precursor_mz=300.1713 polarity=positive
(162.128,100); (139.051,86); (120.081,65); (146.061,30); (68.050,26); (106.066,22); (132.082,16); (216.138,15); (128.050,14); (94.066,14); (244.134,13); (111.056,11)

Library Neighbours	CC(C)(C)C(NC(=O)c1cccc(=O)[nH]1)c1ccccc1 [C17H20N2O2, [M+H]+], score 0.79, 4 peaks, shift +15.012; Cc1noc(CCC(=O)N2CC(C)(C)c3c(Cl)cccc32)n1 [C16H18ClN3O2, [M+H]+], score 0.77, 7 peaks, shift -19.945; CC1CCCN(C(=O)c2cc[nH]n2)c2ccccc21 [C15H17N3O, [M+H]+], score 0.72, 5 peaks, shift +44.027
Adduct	[M+H]+
Candidate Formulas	C8H23FN7O2P (+1.8 ppm), C17H21N3O2 (+2.2 ppm), C16H26ClNO2 (-4.0 ppm), C11H26ClN3O4 (+9.5 ppm); 22 CHNOPSFCl formulas within 10 ppm
Formula	C17H21N3O2
Groups	amide, benzene ring
Smiles	Cc1noc(CCC(=O)N2CCCC(C)c3ccccc32)n1
Instrument	Bruker timsTOF Pro 2
Collision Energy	40 eV
Ccs	170.8
